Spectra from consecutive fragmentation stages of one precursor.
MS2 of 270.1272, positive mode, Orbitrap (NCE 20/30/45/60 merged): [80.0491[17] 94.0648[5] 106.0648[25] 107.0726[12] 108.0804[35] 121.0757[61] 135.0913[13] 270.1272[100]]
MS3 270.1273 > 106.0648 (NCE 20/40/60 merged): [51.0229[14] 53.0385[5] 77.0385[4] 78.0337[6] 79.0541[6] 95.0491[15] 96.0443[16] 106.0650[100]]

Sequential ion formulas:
C12H20N3O2S+ -(C5H12N2O2S)-> C7H8N+
Adduct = [M+H]+
Formula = C12H19N3O2S
Name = N-methyl-N-[1-(pyridin-3-yl)ethyl]pyrrolidine-1-sulfonamide
Smiles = CC(c1cccnc1)N(C)S(=O)(=O)N1CCCC1
